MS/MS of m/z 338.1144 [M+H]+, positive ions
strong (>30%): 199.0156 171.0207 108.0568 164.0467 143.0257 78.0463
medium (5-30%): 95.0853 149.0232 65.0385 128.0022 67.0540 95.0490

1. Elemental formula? C17H20ClNO4
2. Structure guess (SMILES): COc1ccc(C(NC(=O)CC2=CCCCC2)C(=O)O)cc1Cl
3. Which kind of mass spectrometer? Orbitrap ID-X, MSn scans merged into one pseudo-MS2
4. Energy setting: merged NCE 15/20/40/60
